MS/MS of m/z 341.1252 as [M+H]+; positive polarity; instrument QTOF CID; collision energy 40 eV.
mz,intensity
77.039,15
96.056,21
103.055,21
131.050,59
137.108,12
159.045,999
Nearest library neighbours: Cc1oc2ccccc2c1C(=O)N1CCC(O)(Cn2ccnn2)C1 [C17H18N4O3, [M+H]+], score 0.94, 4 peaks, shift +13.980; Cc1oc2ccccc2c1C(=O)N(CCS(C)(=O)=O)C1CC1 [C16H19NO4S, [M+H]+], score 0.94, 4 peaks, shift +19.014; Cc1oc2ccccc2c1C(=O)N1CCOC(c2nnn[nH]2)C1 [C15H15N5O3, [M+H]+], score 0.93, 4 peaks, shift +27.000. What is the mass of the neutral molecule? 340.1172. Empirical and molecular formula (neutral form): C17H16N4O4. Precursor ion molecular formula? C17H17N4O4+. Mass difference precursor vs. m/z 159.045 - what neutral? C7H10N4O2. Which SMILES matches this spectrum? Cc1cccc2c(C(=O)N3Cc4nnc(C)n4CC3C(=O)O)coc12.
